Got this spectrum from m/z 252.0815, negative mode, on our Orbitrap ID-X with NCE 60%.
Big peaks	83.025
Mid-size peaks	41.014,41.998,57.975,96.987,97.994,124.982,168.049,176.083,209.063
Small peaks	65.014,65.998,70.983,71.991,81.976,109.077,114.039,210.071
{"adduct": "[M-H]-", "formula": "C11H15N3O2S", "fragments": "124.982 C4HN2OS-; 97.994 C3H2N2S-; 96.987 C3HN2S-; 81.976 C3NS-; 41.998 CNO-", "smiles": "CC(=O)Nc1nc(C(=O)N2CCCCC2)cs1"}
